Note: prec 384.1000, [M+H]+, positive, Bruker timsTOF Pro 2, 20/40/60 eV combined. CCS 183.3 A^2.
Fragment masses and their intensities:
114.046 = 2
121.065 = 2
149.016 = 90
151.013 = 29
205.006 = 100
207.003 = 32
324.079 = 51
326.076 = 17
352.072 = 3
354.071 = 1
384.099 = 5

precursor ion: C21H19ClNO4+
fragments: 324.079 C19H15ClNO2+, 205.006 C11H6ClO2+, 149.016 C9H6Cl+
formula: C21H18ClNO4
groups: ester; amide; methoxy; benzene ring; furan; aryl chloride
smiles: COC(=O)C(Cc1ccccc1)NC(=O)c1ccc(-c2ccccc2Cl)o1
